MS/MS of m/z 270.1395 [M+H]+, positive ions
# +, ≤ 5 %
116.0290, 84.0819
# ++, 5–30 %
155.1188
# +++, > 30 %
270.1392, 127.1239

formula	C11H19N5OS
fragments	155.1188 C8H15N2O+, 127.1239 C7H15N2+, 84.0819 C5H10N+
smiles	CCN1CCN(CC(=O)Nc2nnc(C)s2)CC1
name	2-(4-ethylpiperazin-1-yl)-N-(5-methyl-1,3,4-thiadiazol-2-yl)acetamide
instrument	Bruker timsTOF Pro 2
collision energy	20 eV
ccs	162.2
